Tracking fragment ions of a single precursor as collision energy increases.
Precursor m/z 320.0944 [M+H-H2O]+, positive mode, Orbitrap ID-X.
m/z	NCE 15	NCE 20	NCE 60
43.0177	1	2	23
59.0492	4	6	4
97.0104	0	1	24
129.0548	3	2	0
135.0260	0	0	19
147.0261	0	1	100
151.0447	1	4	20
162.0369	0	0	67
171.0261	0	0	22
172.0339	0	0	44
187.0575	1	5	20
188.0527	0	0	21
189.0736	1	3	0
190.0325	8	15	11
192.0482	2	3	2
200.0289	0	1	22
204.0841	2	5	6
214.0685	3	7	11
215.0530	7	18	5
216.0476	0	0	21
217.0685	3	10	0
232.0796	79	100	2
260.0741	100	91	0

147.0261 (C9H7S+) becomes the base peak at high energy, while 260.0741 (C14H14NO2S+) holds that role at low energy.
1. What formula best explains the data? C16H19NO5S
2. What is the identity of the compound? 1-((2-(furan-2-yl)-2-hydroxy-2-(thiophen-2-yl)ethyl)amino)-2-methyl-1-oxopropan-2-yl acetate
3. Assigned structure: CC(=O)OC(C)(C)C(=O)NCC(O)(c1ccco1)c1cccs1
